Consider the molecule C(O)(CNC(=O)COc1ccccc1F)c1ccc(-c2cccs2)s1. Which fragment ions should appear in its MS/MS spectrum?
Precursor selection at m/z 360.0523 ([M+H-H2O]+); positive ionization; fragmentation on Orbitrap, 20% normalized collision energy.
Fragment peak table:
360.0519; 1.00 (C18H15FNO2S2+)
220.0251; 0.77 (C11H10NS2+)
190.9984; 0.43 (C10H7S2+)
249.0278; 0.38 (C12H11NOS2+)
208.0251; 0.23 (C10H10NS2+)
125.0397; 0.16 (C7H6FO+)
248.0201; 0.12 (C12H10NOS2+)
343.0256; 0.12 (C18H12FO2S2+)
193.0141; 0.11 (C10H9S2+)
207.0172; 0.11 (C10H9NS2+)
221.0330; 0.08 (C11H11NS2+)
202.9987; 0.08
216.0480; 0.08
178.9986; 0.07 (C9H7S2+)
231.0175; 0.06 (C12H9NS2+)
215.0403; 0.05
